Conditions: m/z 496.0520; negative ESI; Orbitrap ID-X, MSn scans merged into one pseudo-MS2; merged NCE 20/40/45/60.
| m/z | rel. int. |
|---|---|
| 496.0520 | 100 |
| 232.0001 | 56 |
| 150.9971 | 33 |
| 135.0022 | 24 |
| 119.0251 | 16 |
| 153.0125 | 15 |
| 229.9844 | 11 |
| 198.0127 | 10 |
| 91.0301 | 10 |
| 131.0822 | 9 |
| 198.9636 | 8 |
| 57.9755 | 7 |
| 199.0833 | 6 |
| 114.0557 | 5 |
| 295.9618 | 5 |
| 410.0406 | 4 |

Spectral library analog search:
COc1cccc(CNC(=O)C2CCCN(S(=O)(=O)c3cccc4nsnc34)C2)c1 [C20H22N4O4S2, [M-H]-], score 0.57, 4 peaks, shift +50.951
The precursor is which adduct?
[M-H]-
Q: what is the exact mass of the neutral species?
497.0610
Assigned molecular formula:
C17H19N7O5S3
Fragment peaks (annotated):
199.0833 C7H11N4O3-; 198.9636 C6H3N2O2S2-; 153.0125 C6H5N2OS-; 150.9971 C6H3N2OS-; 135.0022 C6H3N2S-
Loss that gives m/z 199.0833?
C10H7N3O2S3
Which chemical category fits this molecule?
Organic acids and derivatives > Carboxylic acids and derivatives > Amino acids, peptides, and analogues
Functional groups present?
carboxylic acid; amide; sulfonamide; guanidine; benzene ring; thiophene
Can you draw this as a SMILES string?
c1(S(=O)(=O)Nc2ccsc2C(=O)NC(CCCN=C(N)N)C(=O)O)cccc2nsnc12
